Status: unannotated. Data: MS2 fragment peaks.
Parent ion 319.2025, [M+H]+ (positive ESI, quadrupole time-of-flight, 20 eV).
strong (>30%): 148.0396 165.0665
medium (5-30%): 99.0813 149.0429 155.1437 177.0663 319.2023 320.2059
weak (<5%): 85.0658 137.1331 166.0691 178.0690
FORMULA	C18H26N2O3
NAME	N1-[(2-tert-butyloxan-3-yl)methyl]benzene-1,4-dicarboxamide
SMILES	CC(C)(C)C1OCCCC1CNC(=O)c1ccc(C(N)=O)cc1
